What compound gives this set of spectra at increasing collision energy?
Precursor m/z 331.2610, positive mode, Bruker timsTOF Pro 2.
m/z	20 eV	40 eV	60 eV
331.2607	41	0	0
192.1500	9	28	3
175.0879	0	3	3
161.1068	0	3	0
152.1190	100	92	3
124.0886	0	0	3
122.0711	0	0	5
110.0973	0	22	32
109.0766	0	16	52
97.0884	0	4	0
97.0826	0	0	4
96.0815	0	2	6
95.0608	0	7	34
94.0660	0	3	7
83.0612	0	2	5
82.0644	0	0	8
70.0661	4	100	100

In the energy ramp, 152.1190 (C8H14N3+) starts as the base peak and 70.0661 (C4H8N+) ends as it.
Adduct: [M+H]+
Fragments: 192.1500 C11H18N3+, 152.1190 C8H14N3+, 110.0973 C7H12N+, 109.0766 C6H9N2+, 95.0608 C5H7N2+, 70.0661 C4H8N+
Formula: C18H30N6
Smiles: Cc1cnn(CCN(C)CC2CCCN(C)C2c2ccnn2C)c1
